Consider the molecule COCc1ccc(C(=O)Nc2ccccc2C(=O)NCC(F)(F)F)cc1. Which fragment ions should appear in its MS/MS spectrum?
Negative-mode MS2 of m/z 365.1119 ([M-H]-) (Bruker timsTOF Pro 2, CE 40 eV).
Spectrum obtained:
103.9963 0.14; 121.0658 0.37; 177.0449 0.16; 220.0766 0.30
221.0970 1.00; 235.0631 0.13; 240.1035 0.64; 246.0765 0.23
249.0673 0.14; 252.1040 0.38; 277.0984 0.31; 305.0922 0.21
